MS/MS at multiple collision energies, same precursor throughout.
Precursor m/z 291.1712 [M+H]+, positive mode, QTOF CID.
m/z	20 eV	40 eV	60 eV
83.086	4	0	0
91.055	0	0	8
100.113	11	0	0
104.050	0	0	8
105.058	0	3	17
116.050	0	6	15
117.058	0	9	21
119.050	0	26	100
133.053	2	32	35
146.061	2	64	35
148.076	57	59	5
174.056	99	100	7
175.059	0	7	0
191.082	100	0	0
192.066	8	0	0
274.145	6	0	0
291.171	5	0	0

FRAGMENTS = 191.082 C10H11N2O2+; 174.056 C10H8NO2+; 148.076 C9H10NO+; 146.061 C9H8NO+; 133.053 C8H7NO+; 117.058 C8H7N+; 116.050 C8H6N+; 105.058 C7H7N+
FORMULA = C16H22N2O3
SMILES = CCCC(C)(CO)NC(=O)c1cc2cc(OC)ccc2[nH]1
NAME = N-(1-hydroxy-2-methylpentan-2-yl)-5-methoxy-1H-indole-2-carboxamide
